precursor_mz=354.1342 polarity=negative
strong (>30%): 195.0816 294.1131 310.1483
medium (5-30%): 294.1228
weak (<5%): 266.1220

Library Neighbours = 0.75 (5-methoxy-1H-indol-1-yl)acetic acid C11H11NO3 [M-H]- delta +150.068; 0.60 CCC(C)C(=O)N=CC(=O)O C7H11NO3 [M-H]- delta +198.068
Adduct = [M-H]-
Candidate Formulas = C20H21NO5 (-1.4 ppm), C9H22F4N5O3P (+5.2 ppm), C12H26ClN5O3S (-8.5 ppm); 66 CHNOPSFCl formulas within 10 ppm
Formula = C20H21NO5
Fragments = 294.1131 C18H16NO3-; 195.0816 C14H11O-
Smiles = C(=O)(NCc1ccc(-c2ccc3c(c2)CCO3)cc1)C(C)(OC)C(=O)O
Instrument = Bruker timsTOF Pro 2
Collision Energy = 20 eV
Ccs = 201.9
